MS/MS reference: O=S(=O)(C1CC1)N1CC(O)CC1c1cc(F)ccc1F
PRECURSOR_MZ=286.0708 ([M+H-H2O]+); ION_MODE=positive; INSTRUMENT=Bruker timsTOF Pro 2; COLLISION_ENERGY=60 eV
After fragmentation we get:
Peak m/z | I(rel) | Annotation
---: | ---: | ---:
179.0559 | 10 | 
164.0433 | 24 | C10H6F2+
163.0390 | 37 | 
158.0397 | 22 | C10H5FN+
151.0366 | 17 | C9H5F2+
137.9820 | 3 | 
133.0448 | 100 | C9H6F+
127.0358 | 32 | C7H5F2+
114.0299 | 19 | 
107.0466 | 4 | 
68.0610 | 3 | 
